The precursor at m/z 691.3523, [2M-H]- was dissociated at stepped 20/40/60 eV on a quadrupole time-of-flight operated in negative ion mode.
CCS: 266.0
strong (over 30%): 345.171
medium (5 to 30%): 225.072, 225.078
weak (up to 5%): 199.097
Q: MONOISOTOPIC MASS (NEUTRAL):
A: 346.1794
Q: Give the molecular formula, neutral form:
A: C21H22N4O
Q: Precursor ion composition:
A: C42H43N8O2-
Q: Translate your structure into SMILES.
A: Cc1ccc(C)c(CC(=O)Nc2cccc(-c3nc(C4CC4)n[nH]3)c2)c1
